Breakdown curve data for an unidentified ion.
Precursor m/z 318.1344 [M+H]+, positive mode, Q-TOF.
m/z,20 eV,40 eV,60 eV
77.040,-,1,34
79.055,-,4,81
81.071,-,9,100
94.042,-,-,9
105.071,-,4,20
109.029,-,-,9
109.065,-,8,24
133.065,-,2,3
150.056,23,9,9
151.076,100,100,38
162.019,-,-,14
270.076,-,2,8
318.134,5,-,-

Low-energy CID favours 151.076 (C9H11O2+), whereas high-energy CID favours 81.071 (C6H9+).
Best-fit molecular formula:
C17H19NO5
Can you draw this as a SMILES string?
COc1cc(C(=O)O)ccc1NC(=O)c1cc(C(C)C)oc1C
Give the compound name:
3-methoxy-4-[2-methyl-5-(propan-2-yl)furan-3-amido]benzoic acid
